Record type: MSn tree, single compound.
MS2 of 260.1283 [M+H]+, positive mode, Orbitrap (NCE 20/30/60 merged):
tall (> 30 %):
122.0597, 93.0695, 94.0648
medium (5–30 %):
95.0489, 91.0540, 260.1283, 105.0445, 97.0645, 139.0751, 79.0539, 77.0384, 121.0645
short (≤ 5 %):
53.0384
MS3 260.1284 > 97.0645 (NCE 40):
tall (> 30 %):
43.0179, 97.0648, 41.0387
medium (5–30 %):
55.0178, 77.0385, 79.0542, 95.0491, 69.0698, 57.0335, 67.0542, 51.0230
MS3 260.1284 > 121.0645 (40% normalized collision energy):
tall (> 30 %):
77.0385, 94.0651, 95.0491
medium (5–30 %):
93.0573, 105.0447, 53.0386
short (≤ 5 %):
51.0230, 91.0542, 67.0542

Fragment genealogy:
C15H18NO3+ -(C9H9NO2)-> C6H9O+
C15H18NO3+ -(C7H9NO2)-> C8H9O+
Question: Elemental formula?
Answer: C15H17NO3
Question: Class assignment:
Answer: Organic acids and derivatives > Carboxylic acids and derivatives > Amino acids, peptides, and analogues
Question: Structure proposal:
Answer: c1(C=O)ccc(NC(C=CC=CC)CC(=O)O)cc1
